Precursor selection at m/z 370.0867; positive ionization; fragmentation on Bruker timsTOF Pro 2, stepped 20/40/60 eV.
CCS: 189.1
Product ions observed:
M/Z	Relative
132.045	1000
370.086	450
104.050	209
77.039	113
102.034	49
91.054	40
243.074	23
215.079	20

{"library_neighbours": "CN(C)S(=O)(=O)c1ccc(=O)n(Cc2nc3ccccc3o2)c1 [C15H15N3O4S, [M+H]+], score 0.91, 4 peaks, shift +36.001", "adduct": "[M+H]+", "candidate_formulas": "C13H18F3N3O2S2 (+0.5 ppm), C9H22Cl2FN5O3S (-2.8 ppm), C18H15N3O4S (+3.0 ppm), C19H8FN7O (+5.4 ppm); 134 CHNOPSFCl formulas within 10 ppm", "formula": "C18H15N3O4S", "precursor_ion": "C18H16N3O4S+", "fragments": "132.045 C8H6NO+, 104.050 C7H6N+, 102.034 C7H4N+, 77.039 C6H5+", "groups": "ester; benzene ring; thiophene; pyrimidine", "smiles": "CCOC(=O)c1sc2ncn(Cc3nc4ccccc4o3)c(=O)c2c1C", "name": "ethyl 3-[(1,3-benzoxazol-2-yl)methyl]-5-methyl-4-oxo-3H,4H-thieno[2,3-d]pyrimidine-6-carboxylate"}
